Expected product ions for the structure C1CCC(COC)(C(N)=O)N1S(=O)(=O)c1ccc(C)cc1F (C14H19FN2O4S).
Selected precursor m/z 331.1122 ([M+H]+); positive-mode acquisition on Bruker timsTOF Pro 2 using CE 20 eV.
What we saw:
98.060 (2, C5H8NO+), 109.076 (3, C6H9N2+), 112.076 (21, C6H10NO+), 114.091 (4, C6H12NO+), 141.103 (12, C7H13N2O+), 256.080 (2, C12H15FNO2S+), 286.091 (100, C13H17FNO3S+), 288.089 (7), 299.086 (3, C13H16FN2O3S+), 331.112 (3, C14H20FN2O4S+)
CCS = 166.6
